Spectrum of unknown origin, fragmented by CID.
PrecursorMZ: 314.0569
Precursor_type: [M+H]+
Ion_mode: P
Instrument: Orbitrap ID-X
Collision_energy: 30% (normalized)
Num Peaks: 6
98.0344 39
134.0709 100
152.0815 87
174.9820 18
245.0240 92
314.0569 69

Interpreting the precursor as [M+H]+ gives M = 314.0569 - 1.0073, i.e. 313.0496 Da.
A 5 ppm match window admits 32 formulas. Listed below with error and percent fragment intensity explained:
C13H10F3N3OS -0.1 ppm, 100%
C11H13ClN5O2P +0.3 ppm, 100%
C12H13Cl2N5O -0.3 ppm, 100%
Rather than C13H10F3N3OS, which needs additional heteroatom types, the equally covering C12H13Cl2N5O is selected (-0.3 ppm, RDBE 8).
Given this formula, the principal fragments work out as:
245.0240 C10H11Cl2N2O+, loss of C2H3N3
174.9820 C6H5Cl2N2+, loss of C6H9N3O
152.0815 C7H10N3O+, loss of C5H4Cl2N2
134.0709 C7H8N3+, loss of C5H6Cl2N2O
98.0344 C3H4N3O+, loss of C9H10Cl2N2
Spectrum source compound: c1(NCC2CCC(c3ncn[nH]3)O2)ncc(Cl)cc1Cl, C12H13Cl2N5O.
